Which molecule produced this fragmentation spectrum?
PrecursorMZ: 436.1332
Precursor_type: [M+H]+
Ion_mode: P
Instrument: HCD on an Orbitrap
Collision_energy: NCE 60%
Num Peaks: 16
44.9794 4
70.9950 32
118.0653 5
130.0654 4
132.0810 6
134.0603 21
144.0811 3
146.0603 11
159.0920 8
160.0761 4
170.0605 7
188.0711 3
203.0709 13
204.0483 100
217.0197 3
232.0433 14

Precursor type [M+H]+; M(neutral) = 436.1332 - 1.0073 = 435.1259 Da.
At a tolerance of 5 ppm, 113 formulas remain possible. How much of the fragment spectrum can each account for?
C16H21N9O2S2 -0.1 ppm, 100%
C16H27ClN5O3PS -0.3 ppm, 100%
C18H24F3N3O2S2 -0.6 ppm, 99%
C14H23FN7O4PS +1.2 ppm, 100%
C23H21N3O4S +1.5 ppm, 100%
Coverage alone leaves C23H21N3O4S and C16H21N9O2S2 tied. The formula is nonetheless C23H21N3O4S (+1.5 ppm, RDBE 15).
Fragment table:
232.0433 C12H10NO2S+, loss of C11H12N2O2
217.0197 C11H7NO2S+, loss of C12H15N2O2
204.0483 C11H10NOS+, loss of C12H12N2O3
170.0605 C11H8NO+, loss of C12H14N2O3S
160.0761 C10H10NO+, loss of C13H12N2O3S
159.0920 C10H11N2+, loss of C13H11NO4S; tryptophan immonium
132.0810 C9H10N+, loss of C14H12N2O4S
130.0654 C9H8N+, loss of C14H14N2O4S; indolylmethyl (quinolinium)
118.0653 C8H8N+, loss of C15H14N2O4S
Classification: Organic acids and derivatives / Carboxylic acids and derivatives
Answer: C23H21N3O4S, COc1ccccc1-c1nc(CC(=O)NC(Cc2c[nH]c3ccccc23)C(=O)O)cs1
